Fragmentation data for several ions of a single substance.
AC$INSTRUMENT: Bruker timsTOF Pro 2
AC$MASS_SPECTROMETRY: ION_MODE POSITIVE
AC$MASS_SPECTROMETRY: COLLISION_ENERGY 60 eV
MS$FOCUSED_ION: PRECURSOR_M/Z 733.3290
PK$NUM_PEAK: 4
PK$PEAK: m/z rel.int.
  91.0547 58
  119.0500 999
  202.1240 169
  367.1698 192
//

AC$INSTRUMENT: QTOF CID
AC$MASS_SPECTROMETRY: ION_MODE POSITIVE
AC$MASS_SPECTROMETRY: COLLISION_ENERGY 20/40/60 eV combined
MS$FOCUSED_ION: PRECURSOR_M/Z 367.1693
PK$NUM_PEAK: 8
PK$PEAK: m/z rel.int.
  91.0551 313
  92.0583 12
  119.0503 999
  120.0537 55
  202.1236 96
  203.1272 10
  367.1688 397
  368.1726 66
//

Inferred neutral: 366.1609 from 733.3290 as [2M+H]+, 366.1620 from 367.1693 as [M+H]+
- Formula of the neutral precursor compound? C18H26N2O4S
- Exercise: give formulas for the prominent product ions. from the [M+H]+ precursor, 202.1236 C13H16NO+, 119.0503 C8H7O+, 91.0551 C7H7+
- Give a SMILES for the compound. Cc1ccc(C(=O)N2CCC(NS(=O)(=O)CC3CCCO3)CC2)cc1
